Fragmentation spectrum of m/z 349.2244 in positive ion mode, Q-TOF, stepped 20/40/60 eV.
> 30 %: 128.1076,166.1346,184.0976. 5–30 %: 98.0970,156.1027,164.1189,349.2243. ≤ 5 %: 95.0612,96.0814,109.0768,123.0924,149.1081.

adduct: [M+H]+
formula: C18H28N4O3
name: 3-methoxy-1-{2-[4-(3-methyl-1H-pyrazol-5-yl)piperidin-1-yl]-2-oxoethyl}azepan-2-one
smiles: COC1CCCCN(CC(=O)N2CCC(c3cc(C)n[nH]3)CC2)C1=O
